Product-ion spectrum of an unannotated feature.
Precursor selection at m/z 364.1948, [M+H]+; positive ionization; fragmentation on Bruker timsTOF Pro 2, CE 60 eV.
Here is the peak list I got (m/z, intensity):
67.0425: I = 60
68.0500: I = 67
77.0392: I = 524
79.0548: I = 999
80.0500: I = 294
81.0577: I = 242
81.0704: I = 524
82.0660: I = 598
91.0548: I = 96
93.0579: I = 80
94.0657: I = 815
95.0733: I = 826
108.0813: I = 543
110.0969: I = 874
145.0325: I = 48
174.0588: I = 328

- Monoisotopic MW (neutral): 363.1868
- Precursor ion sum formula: C20H30NO3S+
- Give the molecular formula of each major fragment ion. 110.0969 C7H12N+; 95.0733 C6H9N+; 79.0548 C6H7+
- The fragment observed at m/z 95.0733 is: C6H9N+
- Seeing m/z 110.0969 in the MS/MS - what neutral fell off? C13H18O3S
- What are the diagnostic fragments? 91.0548 = benzyl/tropylium, 77.0392 = phenyl
- Formula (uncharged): C20H29NO3S
- RDBE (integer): 7
- Annotated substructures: alcohol; tertiary amine; benzene ring
- Structure, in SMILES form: O=S1(=O)CCC(O)(CN2CC3(CCCCC3)C2c2ccccc2)CC1
- Putative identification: 4-hydroxy-4-({1-phenyl-2-azaspiro[3.5]nonan-2-yl}methyl)-1lambda6-thiane-1,1-dione
